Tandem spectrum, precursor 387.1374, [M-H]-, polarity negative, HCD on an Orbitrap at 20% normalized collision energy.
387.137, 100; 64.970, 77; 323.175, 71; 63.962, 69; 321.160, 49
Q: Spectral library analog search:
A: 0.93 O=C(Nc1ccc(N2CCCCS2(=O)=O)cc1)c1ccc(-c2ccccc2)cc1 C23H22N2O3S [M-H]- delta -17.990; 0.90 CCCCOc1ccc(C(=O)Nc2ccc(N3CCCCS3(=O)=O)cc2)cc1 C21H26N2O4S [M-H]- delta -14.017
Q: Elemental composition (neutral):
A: C20H24N2O4S
Q: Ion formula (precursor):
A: C20H23N2O4S-
Q: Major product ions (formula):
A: 323.175 C20H23N2O2-; 321.160 C20H21N2O2-; 64.970 HO2S-; 63.962 O2S-
Q: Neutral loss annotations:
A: O2S (sulfur dioxide) to 323.175
Q: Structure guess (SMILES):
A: c1(NC(=O)CCc2ccc(OC)cc2)ccc(N2CCCCS2(=O)=O)cc1
